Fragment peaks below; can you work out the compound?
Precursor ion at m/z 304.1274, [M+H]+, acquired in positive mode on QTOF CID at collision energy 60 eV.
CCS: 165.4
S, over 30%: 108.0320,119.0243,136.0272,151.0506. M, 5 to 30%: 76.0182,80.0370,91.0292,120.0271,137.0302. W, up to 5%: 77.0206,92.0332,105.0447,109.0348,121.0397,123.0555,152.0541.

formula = C13H16F3N3O2
smiles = c1cc(OC)ncc1NC(=O)N1CCCC(C(F)(F)F)C1
